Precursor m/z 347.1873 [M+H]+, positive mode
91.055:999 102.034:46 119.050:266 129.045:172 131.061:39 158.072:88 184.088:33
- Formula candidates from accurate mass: C21H22N4O (+1.9 ppm), C10H25ClF2N8O (-2.2 ppm), C20H27ClN2O (-3.4 ppm); 45 CHNOPSFCl formulas within 10 ppm
- So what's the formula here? C21H22N4O
- Resolved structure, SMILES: Cc1ccccc1C(=O)NC1CCN(c2cnc3ccccc3n2)CC1
- Instrument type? Bruker timsTOF Pro 2
- CE: 60 eV
- Collision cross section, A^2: 185.4
